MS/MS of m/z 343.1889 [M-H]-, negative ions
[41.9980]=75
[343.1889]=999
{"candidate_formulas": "C17H24N6O2 (+0.3 ppm), C9H26ClFN10O (-0.5 ppm), C12H24F4N6O (+4.1 ppm); 17 CHNOPSFCl formulas within 5 ppm", "formula": "C17H24N6O2", "precursor_ion": "C17H23N6O2-", "fragments": "41.9980 CNO-", "smiles": "CC(C)c1noc(CN2CCN(c3nc(C4CC4)cc(=O)[nH]3)CC2)n1", "instrument": "Orbitrap ID-X", "collision_energy": "NCE 20"}
